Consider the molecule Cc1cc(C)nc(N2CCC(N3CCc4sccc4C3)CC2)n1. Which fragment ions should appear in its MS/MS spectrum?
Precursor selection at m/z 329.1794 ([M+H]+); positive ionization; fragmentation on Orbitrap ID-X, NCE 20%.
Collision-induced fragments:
# Dominant (30-100%)
190.1342 [C11H16N3+], 329.1795 [C18H25N4S+]
# Intermediate (5-30%)
136.0872 [C7H10N3+], 150.1029 [C8H12N3+], 219.1613 [C12H19N4+]
